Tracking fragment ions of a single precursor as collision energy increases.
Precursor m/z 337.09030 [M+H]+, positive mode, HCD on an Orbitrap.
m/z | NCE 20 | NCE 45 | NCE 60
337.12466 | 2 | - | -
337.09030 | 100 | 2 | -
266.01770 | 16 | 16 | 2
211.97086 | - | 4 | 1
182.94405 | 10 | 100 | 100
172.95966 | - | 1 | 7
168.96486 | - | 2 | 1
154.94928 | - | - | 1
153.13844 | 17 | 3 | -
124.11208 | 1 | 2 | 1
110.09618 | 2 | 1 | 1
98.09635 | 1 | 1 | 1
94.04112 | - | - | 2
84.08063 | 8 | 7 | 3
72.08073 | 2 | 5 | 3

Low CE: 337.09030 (C16H22BrN2O+) most intense. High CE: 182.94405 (C7H4BrO+) most intense.
{"fragments": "266.01770 C12H13BrNO+; 182.94405 C7H4BrO+; 153.13844 C9H17N2+", "formula": "C16H21BrN2O", "smiles": "O=C(c1cccc(Br)c1)N1CCC(N2CCCC2)CC1"}
